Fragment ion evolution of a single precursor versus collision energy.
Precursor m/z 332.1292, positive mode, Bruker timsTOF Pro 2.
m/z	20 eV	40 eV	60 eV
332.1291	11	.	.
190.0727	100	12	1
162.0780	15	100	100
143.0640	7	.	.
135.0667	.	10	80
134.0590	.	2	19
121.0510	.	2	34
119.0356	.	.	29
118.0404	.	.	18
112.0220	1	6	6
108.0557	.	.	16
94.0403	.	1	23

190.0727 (C8H8N5O+) dominates at low energy and 162.0780 (C7H8N5+) at high energy.
- PRECURSOR_TYPE: [M+H]+
- Top-ranked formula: C14H17N7OS
- Molecular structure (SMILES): Cc1nc(CN(C)C(=O)CN(C)c2ncnc3nc[nH]c23)cs1
